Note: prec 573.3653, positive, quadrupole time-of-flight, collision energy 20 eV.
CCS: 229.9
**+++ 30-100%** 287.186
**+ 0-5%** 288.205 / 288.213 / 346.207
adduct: [2M+H]+
formula: C16H22N4O
rdbe: 8
